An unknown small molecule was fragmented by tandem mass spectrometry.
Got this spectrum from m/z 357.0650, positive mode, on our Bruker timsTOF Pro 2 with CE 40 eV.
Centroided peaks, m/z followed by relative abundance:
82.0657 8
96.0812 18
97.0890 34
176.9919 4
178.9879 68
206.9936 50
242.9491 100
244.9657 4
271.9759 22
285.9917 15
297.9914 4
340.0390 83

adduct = [M+H]+
formula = C13H16ClF3N2O2S
smiles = NCC1CCN(S(=O)(=O)c2ccc(C(F)(F)F)cc2Cl)CC1
